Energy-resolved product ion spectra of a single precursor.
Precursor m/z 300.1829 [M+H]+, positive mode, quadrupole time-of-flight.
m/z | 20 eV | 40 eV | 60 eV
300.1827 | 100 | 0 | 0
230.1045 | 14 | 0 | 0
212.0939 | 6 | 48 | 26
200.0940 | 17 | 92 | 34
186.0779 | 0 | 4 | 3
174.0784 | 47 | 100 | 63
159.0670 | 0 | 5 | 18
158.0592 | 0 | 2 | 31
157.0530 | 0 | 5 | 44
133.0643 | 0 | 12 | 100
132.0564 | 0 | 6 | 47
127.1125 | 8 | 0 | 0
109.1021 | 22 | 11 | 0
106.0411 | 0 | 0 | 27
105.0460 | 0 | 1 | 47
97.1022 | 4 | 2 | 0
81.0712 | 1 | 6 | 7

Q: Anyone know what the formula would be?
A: C16H21N5O
Q: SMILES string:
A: CC(C)C1CC(Nc2nccc(-c3cnccn3)n2)CCO1
